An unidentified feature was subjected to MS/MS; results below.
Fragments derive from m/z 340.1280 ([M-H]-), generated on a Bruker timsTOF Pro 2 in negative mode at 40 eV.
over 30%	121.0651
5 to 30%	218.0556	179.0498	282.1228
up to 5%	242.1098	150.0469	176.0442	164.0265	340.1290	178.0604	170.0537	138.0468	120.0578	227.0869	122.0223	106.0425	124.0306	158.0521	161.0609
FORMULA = C16H18F3N3O2
SMILES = Cc1cc(C)cc(OCC(=O)Nc2c(C(F)(F)F)c(C)nn2C)c1
